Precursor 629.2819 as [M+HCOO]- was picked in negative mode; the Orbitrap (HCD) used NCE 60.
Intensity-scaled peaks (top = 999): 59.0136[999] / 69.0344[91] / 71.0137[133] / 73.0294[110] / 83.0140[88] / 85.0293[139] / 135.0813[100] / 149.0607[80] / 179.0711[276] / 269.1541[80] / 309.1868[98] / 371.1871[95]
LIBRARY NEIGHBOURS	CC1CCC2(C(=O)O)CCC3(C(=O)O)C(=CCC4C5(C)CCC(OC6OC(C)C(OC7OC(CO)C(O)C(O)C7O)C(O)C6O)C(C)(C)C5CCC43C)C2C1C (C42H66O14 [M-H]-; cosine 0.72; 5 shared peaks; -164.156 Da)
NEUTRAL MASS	584.2833
FORMULA	C29H44O12
PRECURSOR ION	C30H45O14-
FRAGMENTS	179.0711 C10H11O3-, 85.0293 C4H5O2-, 59.0136 C2H3O2-
DIAGNOSTIC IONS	59.0136 = acetate or sugar cross-ring ion
RDBE	8
CLASS	Steroid lactones
NP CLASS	Terpenoids > Steroids > Cardenolides
SMILES	CC1OC(OC2CC(O)C3(CO)C4C(O)CC5(C)C(C6=CC(=O)OC6)CCC5(O)C4CCC3(O)C2)C(O)C(O)C1O
NAME	ouabain
REPORTED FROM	Strophanthus kombe, Strophanthus gratus, Acokanthera schimperi, Acokanthera oppositifolia
